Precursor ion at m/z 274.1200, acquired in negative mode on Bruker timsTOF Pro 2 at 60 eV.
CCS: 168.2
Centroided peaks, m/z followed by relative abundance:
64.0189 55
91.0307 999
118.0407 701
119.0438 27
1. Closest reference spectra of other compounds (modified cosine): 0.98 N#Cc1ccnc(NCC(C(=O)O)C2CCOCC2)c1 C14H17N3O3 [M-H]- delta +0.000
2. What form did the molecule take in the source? [M-H-H2O]-
3. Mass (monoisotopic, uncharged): 293.1376
4. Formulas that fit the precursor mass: C14H19N3O4 (+1.0 ppm), C11H20FN3O5 (-2.9 ppm), C13H24ClNO4 (-5.3 ppm); 20 CHNOPSFCl formulas within 10 ppm
5. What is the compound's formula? C14H19N3O4
6. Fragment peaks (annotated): 118.0407 C6H4N3-, 91.0307 C5H3N2-, 64.0189 C4H2N-
7. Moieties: amide; lactam; alcohol; methoxy; pyridine
8. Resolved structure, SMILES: COc1ccc(NC(=O)CN2CCCCC(O)C2=O)cn1
9. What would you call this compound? 2-(3-hydroxy-2-oxoazepan-1-yl)-N-(6-methoxypyridin-3-yl)acetamide
